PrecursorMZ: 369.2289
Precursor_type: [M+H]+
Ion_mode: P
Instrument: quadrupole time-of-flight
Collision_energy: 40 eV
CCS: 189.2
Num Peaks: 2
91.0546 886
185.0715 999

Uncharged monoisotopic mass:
368.2212
Possible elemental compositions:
C21H28N4O2 (+1.1 ppm), C18H38ClO3P (-8.4 ppm), C13H29FN6O5 (+8.9 ppm); 41 CHNOPSFCl formulas within 10 ppm
Elemental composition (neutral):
C21H28N4O2
Major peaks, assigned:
185.0715 C11H9N2O+, 91.0546 C7H7+
What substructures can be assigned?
amide, tertiary amine, benzene ring, piperidine, morpholine, pyrazole
Suggested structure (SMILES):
O=C(c1cnn(Cc2ccccc2)c1)N1CCC(CN2CCOCC2)CC1
